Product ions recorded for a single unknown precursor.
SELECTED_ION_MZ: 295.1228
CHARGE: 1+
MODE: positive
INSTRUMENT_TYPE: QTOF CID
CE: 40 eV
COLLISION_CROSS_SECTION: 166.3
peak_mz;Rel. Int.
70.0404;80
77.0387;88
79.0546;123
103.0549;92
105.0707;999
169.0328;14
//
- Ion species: [M+H]+
- Based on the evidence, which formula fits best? C13H18N4O2S
- Structure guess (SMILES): Cc1ccc(S(=O)(=O)NC(C)Cn2cncn2)c(C)c1
- What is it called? 2,4-dimethyl-N-[1-(1H-1,2,4-triazol-1-yl)propan-2-yl]benzene-1-sulfonamide
